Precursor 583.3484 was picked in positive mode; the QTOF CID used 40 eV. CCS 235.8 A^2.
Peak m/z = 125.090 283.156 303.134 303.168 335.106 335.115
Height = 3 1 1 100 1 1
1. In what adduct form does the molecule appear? [2M+Na]+
2. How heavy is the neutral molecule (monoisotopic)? 280.1787
3. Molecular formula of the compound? C15H24N2O3
4. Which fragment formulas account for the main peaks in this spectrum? 303.168 C15H24N2NaO3+
